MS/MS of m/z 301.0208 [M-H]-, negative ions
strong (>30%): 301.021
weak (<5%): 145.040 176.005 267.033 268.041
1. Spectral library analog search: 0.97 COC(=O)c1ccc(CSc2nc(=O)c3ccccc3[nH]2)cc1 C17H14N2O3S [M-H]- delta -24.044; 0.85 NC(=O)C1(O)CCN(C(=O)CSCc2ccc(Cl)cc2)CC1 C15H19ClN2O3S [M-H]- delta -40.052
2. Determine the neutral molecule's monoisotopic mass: 302.0281
3. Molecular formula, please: C15H11ClN2OS
4. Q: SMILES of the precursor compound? n1c(SCc2cccc(Cl)c2)[nH]c2ccccc2c1=O
5. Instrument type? Orbitrap ID-X
6. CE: NCE 20%
